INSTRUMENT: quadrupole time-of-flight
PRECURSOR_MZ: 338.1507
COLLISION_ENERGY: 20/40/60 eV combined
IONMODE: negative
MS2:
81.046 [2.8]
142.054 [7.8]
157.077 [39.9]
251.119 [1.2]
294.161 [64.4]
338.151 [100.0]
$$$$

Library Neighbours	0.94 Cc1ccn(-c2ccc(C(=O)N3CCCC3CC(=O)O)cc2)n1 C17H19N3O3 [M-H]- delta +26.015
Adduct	[M-H]-
Formula	C19H21N3O3
Fragments	294.161 C18H20N3O-; 157.077 C10H9N2-; 142.054 C9H6N2-
Smiles	Cc1ccn(-c2ccc(C(=O)N3CC4CCC3C(C(=O)O)C4)cc2)n1
